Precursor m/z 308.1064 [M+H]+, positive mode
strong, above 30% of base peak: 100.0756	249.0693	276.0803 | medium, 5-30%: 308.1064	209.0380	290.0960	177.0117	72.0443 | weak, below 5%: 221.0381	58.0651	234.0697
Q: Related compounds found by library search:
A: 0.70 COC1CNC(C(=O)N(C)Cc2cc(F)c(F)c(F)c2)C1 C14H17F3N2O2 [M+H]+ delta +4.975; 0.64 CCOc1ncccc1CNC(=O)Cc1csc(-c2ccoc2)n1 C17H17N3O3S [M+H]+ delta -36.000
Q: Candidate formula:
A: C14H17N3O3S
Q: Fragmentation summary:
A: 276.0803 C13H14N3O2S+, 249.0693 C12H13N2O2S+, 100.0756 C5H10NO+
Q: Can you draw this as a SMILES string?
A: COC(=O)c1cnc(NCCCNC(C)=O)c2ccsc12
Q: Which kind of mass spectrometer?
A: Orbitrap ID-X
Q: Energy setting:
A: NCE 30%
